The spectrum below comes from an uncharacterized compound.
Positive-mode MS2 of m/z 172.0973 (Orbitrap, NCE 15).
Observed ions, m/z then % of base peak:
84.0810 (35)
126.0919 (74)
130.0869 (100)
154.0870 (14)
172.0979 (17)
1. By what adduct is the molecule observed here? [M+H]+
2. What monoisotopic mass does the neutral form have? 171.0895
3. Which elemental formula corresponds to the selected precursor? C8H14NO3+
4. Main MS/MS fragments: 154.0870 C8H12NO2+; 130.0869 C6H12NO2+; 126.0919 C7H12NO+; 84.0810 C5H10N+
5. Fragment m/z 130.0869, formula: C6H12NO2+
6. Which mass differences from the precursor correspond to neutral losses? H2O (water) to 154.0870; C2H2O (ketene) to 130.0869; CH2O2 (formic acid (or H2O + CO)) to 126.0919
7. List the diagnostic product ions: 84.0810 = tetrahydropyridinium (piperidine type)
8. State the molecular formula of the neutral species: C8H13NO3
9. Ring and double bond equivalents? 3
10. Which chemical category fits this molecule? Organic acids and derivatives / Carboxylic acids and derivatives
11. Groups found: carboxylic acid; amide; piperidine
12. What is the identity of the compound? 1-acetylpiperidine-2-carboxylic acid
13. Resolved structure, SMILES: CC(=O)N1CCCCC1C(=O)O
